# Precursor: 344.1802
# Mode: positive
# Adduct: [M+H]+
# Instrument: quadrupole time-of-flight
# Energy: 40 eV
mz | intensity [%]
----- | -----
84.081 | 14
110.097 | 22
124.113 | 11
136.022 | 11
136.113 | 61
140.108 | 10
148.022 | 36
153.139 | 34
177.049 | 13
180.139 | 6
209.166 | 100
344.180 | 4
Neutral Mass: 343.1718
Candidate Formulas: C14H28F2NO4P (+1.5 ppm), C19H25N3OS (+3.2 ppm), C11H21N9O4 (+3.7 ppm), C17H27FNO3P (+4.9 ppm); 43 CHNOPSFCl formulas within 10 ppm
Formula: C19H25N3OS
Fragments: 209.166 C12H21N2O+, 177.049 C9H9N2S+, 153.139 C9H17N2+, 148.022 C8H6NS+, 136.113 C9H14N+, 136.022 C7H6NS+, 110.097 C7H12N+, 84.081 C5H10N+
Smiles: CCC(=O)N1CCCC1C1CCCN1Cc1nc2ccccc2s1
